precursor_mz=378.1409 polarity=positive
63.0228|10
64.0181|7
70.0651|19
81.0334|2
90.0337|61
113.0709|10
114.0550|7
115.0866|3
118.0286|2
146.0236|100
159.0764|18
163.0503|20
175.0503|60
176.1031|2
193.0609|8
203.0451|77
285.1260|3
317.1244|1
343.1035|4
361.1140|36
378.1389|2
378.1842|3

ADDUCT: [M+H]+
FORMULA: C16H19N5O6
FRAGMENTS: 203.0451 C10H7N2O3+; 175.0503 C9H7N2O2+; 146.0236 C8H4NO2+
SMILES: NC(=O)NCCCC(NC(=O)Cn1c(=O)[nH]c2ccccc2c1=O)C(=O)O
INSTRUMENT: Orbitrap ID-X, MSn scans merged into one pseudo-MS2
COLLISION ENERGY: stepped or merged NCE 15/20/40/60
